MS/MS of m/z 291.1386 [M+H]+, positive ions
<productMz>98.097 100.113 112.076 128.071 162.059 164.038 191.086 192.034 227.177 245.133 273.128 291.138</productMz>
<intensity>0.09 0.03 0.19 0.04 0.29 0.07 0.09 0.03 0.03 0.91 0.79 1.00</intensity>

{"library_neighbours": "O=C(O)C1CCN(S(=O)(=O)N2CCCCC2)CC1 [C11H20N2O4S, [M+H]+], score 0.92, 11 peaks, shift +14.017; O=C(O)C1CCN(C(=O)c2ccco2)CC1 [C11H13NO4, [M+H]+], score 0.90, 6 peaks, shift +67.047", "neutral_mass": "290.1300", "formula": "C12H22N2O4S", "smiles": "O=C(O)C1CCN(S(=O)(=O)N2CCCCCC2)CC1", "instrument": "Bruker timsTOF Pro 2", "collision_energy": "20 eV"}
